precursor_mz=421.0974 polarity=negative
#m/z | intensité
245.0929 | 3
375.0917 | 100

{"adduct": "[M+HCOO]-", "candidate_formulas": "C19H18ClFN2O3 (+0.5 ppm), C15H19F2N2O5P (-2.0 ppm), C14H22Cl2N6S (-3.1 ppm), C9H18F6N4O3S (-3.1 ppm); 70 CHNOPSFCl formulas within 5 ppm", "formula": "C19H18ClFN2O3", "rdbe": "11", "smiles": "C(C(=O)N1CCOCC1)c1ccc(NC(=O)c2ccc(F)cc2Cl)cc1", "instrument": "Orbitrap ID-X", "collision_energy": "NCE 20"}
